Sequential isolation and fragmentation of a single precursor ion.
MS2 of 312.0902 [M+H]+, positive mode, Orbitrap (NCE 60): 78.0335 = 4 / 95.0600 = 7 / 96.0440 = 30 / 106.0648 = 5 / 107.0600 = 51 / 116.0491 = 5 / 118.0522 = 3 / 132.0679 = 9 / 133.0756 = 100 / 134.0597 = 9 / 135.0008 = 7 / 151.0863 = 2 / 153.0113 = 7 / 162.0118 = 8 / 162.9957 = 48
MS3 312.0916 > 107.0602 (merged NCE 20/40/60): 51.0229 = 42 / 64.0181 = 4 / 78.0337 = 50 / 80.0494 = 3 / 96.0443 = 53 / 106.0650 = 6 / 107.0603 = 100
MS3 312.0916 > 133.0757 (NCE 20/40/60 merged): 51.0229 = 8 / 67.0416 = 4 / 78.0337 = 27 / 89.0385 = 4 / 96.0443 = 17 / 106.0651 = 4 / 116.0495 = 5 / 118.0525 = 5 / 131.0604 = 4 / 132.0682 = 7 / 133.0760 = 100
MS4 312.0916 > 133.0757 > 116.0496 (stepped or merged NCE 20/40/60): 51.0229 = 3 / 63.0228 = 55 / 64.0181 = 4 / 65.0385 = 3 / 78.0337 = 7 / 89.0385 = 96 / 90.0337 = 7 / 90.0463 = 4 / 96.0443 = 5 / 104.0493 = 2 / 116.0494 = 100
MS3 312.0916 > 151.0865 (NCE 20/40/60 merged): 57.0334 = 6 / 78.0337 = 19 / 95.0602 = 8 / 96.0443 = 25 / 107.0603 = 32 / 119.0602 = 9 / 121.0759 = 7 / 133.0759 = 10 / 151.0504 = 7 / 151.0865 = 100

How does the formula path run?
C15H14N5OS+ -(C9H7N3OS)-> C6H7N2+
C15H14N5OS+ -(C7H5N3OS)-> C8H9N2+ -(H3N)-> C8H6N+
1. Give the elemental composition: C15H13N5OS
2. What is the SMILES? O=C(NC1CN(c2ccccn2)C1)c1ccc2nsnc2c1
3. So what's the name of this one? N-[1-(pyridin-2-yl)azetidin-3-yl]-2,1,3-benzothiadiazole-5-carboxamide
